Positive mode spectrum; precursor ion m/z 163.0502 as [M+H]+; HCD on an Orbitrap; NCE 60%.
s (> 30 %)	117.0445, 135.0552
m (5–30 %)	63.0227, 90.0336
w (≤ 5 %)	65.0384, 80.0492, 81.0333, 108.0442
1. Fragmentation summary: 135.0552 C7H7N2O+, 117.0445 C7H5N2+
2. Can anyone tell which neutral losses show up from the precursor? CO (carbon monoxide) to 135.0552; CH2O2 (formic acid (or H2O + CO)) to 117.0445
3. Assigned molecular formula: C8H6N2O2
4. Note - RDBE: 7
5. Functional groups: carboxylic acid, pyridine
6. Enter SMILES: O=C(O)c1ccc2[nH]ccc2n1
7. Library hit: 1H-pyrrolo[3,2-b]pyridine-5-carboxylic acid
